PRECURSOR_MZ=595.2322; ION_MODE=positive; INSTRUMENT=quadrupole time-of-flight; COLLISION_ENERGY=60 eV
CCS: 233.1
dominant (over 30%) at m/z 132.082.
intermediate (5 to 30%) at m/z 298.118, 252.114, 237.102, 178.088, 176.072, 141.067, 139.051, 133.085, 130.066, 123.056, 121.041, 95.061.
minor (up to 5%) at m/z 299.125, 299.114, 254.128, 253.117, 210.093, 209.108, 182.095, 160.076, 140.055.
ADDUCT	[2M+H]+
FORMULA	C16H15N3O3
FRAGMENTS	298.118 C16H16N3O3+; 252.114 C15H14N3O+; 132.082 C9H10N+
NAME	2-[2-(pyrimidin-5-yl)acetyl]-1,2,3,4-tetrahydroisoquinoline-1-carboxylic acid
SMILES	c12ccccc1C(C(=O)O)N(C(=O)Cc1cncnc1)CC2
